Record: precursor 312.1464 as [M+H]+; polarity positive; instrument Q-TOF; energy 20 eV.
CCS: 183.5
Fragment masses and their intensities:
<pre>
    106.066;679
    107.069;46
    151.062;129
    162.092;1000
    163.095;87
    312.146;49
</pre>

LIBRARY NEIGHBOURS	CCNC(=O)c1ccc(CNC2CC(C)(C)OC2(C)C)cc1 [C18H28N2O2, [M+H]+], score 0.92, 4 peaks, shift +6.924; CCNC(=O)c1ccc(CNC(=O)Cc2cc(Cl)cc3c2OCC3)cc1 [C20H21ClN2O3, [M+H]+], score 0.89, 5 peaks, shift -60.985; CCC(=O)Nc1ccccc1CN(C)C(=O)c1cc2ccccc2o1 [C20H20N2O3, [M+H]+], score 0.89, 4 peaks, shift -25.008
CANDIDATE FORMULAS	C16H17N5O2 (+2.9 ppm), C15H21NO6 (+7.2 ppm), C14H27Cl2NO2 (-8.9 ppm), C13H18F5N3 (-9.5 ppm); 28 CHNOPSFCl formulas within 10 ppm
FORMULA	C16H17N5O2
FRAGMENTS	162.092 C10H12NO+; 151.062 C6H7N4O+; 106.066 C7H8N+
SMILES	CCNC(=O)c1ccc(CNc2ncnc3onc(C)c23)cc1
NAME	N-ethyl-4-[({3-methyl-[1,2]oxazolo[5,4-d]pyrimidin-4-yl}amino)methyl]benzamide
